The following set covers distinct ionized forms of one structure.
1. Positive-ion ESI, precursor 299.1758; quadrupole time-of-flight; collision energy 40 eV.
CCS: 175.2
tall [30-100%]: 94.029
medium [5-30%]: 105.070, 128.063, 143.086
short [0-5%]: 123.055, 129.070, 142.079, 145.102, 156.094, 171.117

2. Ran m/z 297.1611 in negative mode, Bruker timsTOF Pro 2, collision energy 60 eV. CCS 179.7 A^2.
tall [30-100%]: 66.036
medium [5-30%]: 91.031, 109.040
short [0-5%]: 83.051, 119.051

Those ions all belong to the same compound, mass 298.1685 from 299.1758 as [M+H]+, 298.1684 from 297.1611 as [M-H]-.
Provide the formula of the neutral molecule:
C18H22N2O2
What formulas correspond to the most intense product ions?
from the [M-H]- precursor, 109.040 C5H5N2O-, 91.031 C5H3N2-, 83.051 C5H7O-, 66.036 C4H4N-
Molecular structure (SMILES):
Cc1ccc(C2OCCCC2CNC(=O)c2ccc[nH]2)cc1
Common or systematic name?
N-{[2-(4-methylphenyl)oxan-3-yl]methyl}-1H-pyrrole-2-carboxamide
